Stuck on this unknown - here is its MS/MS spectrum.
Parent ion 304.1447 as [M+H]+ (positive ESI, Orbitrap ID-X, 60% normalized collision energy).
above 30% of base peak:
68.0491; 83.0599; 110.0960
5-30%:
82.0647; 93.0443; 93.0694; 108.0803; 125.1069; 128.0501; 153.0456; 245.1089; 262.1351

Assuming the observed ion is [M+H]+, M is 304.1447 - 1.0073 = 303.1374 Da.
formula_candidates=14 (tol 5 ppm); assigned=C16H18FN3O2; error=-2.9 ppm; rdbe=9
Fragment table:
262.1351 C14H17FN3O+, loss of ketene (C2H2O)
153.0456 C7H6FN2O+, loss of C9H13NO
125.1069 C7H13N2+, loss of C9H6FNO2
110.0960 C7H12N+, loss of C9H7FN2O2
93.0694 C7H9+, loss of C9H10FN3O2
82.0647 C5H8N+, loss of C11H11FN2O2
68.0491 C4H6N+, loss of C12H13FN2O2
Cleaved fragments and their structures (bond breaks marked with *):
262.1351 *N1CC2CC(C)N(c3nc4ccc(F)cc4o3)C2C1
153.0456 *N(*)c1nc2ccc(F)cc2o1
125.1069 *N1CC2CC(C)N(*)C2C1
With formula C16H18FN3O2, the structure that explains the spectrum is C12CC(C)N(c3nc4ccc(F)cc4o3)C1CN(C(C)=O)C2.
